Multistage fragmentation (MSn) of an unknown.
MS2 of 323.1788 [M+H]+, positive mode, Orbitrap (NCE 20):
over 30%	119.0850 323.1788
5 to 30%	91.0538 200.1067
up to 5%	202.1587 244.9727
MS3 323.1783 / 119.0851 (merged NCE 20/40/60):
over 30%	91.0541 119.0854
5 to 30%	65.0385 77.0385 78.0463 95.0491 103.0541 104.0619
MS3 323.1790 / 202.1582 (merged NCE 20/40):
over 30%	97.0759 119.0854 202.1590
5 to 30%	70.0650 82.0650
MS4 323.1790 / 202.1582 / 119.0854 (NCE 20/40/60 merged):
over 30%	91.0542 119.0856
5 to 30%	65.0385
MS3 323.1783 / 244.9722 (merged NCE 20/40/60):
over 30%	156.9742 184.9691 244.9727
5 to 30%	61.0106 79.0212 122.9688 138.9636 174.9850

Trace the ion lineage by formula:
C17H27N2O2S+, minus C8H16N2O2S gives C9H11+
C17H27N2O2S+, minus C3H7NO2S gives C14H20N+, minus C5H9N gives C9H11+
Molecular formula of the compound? C17H26N2O2S. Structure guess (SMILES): Cc1ccc(C)c(CN2CCCC(NS(=O)(=O)C3CC3)C2)c1.
